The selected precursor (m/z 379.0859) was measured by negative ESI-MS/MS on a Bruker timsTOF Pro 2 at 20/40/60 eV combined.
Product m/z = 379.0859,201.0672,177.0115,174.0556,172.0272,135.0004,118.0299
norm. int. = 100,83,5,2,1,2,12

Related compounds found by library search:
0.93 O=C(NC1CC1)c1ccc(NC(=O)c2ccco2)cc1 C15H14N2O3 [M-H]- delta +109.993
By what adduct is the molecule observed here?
[M-H]-
Formula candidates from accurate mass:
C21H17ClN2O3 (+1.1 ppm), C12H22F2O9S (-5.5 ppm), C11H20ClF3N4O3S (+9.2 ppm); 171 CHNOPSFCl formulas within 10 ppm
MolecularFormula:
C21H17ClN2O3
Exam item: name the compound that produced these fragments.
5-(2-chlorophenyl)-N-[3-(cyclopropylcarbamoyl)phenyl]furan-2-carboxamide
Propose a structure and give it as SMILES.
c1cc(-c2ccccc2Cl)oc1C(=O)Nc1cccc(C(=O)NC2CC2)c1
